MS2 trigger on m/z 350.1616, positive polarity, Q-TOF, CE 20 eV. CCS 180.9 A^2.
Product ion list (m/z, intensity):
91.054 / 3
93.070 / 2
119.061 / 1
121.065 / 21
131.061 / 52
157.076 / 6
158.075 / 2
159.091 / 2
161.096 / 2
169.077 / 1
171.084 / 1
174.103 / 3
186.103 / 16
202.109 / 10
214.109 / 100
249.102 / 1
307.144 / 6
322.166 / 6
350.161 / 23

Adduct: [M+H]+
Formula: C19H19N5O2
Smiles: Cc1ccc(OCC(=O)Nc2ccccc2-c2nnnn2C2CC2)cc1
